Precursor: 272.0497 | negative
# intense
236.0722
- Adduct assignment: [M+Cl]-
- Formula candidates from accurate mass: C12H12FNO3 (+0.7 ppm), C9H17Cl2N3 (+1.5 ppm), C8H11N7S (+2.7 ppm), C9H13F2NO4 (-4.1 ppm); 6 CHNOPSFCl formulas within 5 ppm
- Anyone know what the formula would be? C12H12FNO3
- Which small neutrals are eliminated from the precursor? ClH (hydrogen chloride) to 236.0722
- Predicted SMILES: Cc1cc(F)cc(C(=O)NC2(C(=O)O)CC2)c1
- Which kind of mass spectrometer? Orbitrap ID-X
- Collision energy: NCE 15
